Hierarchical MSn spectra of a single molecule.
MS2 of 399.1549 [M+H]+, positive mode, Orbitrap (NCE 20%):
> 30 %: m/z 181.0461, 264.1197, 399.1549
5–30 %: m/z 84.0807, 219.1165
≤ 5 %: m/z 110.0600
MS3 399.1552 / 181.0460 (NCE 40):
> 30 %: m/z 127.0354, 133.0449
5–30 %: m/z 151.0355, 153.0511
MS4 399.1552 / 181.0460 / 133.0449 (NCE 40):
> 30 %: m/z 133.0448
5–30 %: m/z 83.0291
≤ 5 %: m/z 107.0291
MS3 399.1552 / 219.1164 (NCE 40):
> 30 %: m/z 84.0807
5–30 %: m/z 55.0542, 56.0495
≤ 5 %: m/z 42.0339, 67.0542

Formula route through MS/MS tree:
C19H25F2N2O3S+, minus C9H18N2O2S gives C10H7F2O+, minus CHFO gives C9H6F+
C19H25F2N2O3S+, minus C10H6F2O gives C9H19N2O2S+
- Candidate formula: C19H24F2N2O3S
- SMILES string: O=C(C1CC1c1c(F)cccc1F)N1CCC(N2CCS(=O)(=O)CC2)CC1
